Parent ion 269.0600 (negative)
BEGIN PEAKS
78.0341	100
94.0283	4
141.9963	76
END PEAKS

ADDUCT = [M-H]-
NEUTRAL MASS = 270.0674
CANDIDATE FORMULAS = C11H14N2O4S (-0.6 ppm), C11H11F5O2 (-2.4 ppm), C10H12FN4O2P (-3.4 ppm); 38 CHNOPSFCl formulas within 10 ppm
FORMULA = C11H14N2O4S
FRAGMENTS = 141.9963 C5H4NO2S-; 94.0283 C5H4NO-; 78.0341 C5H4N-
RDBE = 6
SMILES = C1CC(C(=O)O)N(S(=O)(=O)c2cccnc2)C1C
INSTRUMENT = Bruker timsTOF Pro 2
COLLISION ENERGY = 40 eV
CCS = 156.3
